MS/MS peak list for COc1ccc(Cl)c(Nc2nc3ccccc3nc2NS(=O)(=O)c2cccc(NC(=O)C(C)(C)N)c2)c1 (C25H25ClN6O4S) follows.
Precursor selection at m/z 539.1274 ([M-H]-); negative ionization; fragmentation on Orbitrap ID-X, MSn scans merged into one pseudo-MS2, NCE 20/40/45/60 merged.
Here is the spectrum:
Faint (below 5%): 339.088. Moderate (5-30%): 101.072 [C4H9N2O-] 105.022 140.999 142.041 [C8H4N3-] 156.022 [C7H7ClNO-] 177.103 [C10H13N2O-] 181.992 [C7H4NO3S-] 219.067 233.083 247.062 248.070 318.135 448.153. Intense (above 30% of base peak): 241.065 539.126 [C25H24ClN6O4S-].
